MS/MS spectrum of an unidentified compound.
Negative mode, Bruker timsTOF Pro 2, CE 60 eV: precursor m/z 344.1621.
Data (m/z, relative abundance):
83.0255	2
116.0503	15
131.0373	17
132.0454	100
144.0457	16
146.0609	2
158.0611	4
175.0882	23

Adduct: [M-H]-
Formula: C18H23N3O4
Smiles: O=C(CN1CCCCC(O)C1=O)NCCN1C(=O)Cc2ccccc21
Name: 2-(3-hydroxy-2-oxoazepan-1-yl)-N-[2-(2-oxo-2,3-dihydro-1H-indol-1-yl)ethyl]acetamide
